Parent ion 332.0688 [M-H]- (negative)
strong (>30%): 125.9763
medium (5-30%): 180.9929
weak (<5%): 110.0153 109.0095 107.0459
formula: C13H14F3N3O2S
smiles: COc1cccc(CNc2nnc(CC(F)(F)F)s2)c1OC
instrument: Bruker timsTOF Pro 2
collision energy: 40 eV
ccs: 175.5
